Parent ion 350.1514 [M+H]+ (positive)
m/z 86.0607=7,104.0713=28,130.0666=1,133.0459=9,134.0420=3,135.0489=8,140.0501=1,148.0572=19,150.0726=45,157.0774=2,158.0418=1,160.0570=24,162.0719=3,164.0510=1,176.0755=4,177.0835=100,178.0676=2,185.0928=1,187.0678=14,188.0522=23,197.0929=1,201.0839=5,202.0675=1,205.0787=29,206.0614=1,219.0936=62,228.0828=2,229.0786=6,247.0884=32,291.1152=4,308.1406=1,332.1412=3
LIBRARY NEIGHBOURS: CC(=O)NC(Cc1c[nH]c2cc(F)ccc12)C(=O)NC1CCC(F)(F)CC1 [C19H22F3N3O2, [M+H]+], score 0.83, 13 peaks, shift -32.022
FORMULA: C17H20FN3O4
RDBE: 9
SMILES: CC(=O)NC(Cc1c[nH]c2cc(F)ccc12)C(=O)NCC(C)C(=O)O
INSTRUMENT: Bruker timsTOF Pro 2
COLLISION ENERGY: stepped 20/40/60 eV
CCS: 178.3
